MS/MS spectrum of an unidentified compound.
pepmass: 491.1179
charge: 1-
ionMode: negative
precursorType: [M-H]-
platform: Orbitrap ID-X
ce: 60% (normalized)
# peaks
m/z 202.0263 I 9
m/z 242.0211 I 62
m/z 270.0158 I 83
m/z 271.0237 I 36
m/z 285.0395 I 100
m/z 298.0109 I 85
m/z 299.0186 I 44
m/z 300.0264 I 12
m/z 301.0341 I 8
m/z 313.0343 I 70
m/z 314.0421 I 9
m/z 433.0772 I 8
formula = C23H24O12
name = 3-(beta-D-Glucopyranosyloxy)-1,7-dihydroxy-2,8-dimethoxy-6-methyl-9,10-anthracenedione
smiles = COc1c(OC2OC(CO)C(O)C(O)C2O)cc2c(c1O)C(=O)c1c(cc(C)c(O)c1OC)C2=O
main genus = Senna
